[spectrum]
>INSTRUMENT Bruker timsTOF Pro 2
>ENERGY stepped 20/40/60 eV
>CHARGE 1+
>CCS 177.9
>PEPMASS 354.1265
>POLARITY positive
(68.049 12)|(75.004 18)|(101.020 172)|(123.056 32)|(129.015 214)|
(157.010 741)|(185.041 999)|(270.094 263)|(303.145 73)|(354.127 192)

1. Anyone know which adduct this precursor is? [M+H]+
2. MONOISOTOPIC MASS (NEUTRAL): 353.1187
3. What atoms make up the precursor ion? C16H18F2N3O4+
4. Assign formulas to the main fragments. 270.094 C13H14F2NO3+, 185.041 C9H7F2O2+, 157.010 C7H3F2O2+
5. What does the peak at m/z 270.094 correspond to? C13H14F2NO3+
6. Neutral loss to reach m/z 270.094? C3H4N2O
7. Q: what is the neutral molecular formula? C16H17F2N3O4
8. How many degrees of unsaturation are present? 9
9. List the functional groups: amide, alcohol, benzene ring, pyrrolidine, aryl fluoride
10. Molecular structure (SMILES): CCOc1ccc(F)c(C(=O)N2CC(O)CC2c2nc(C)no2)c1F
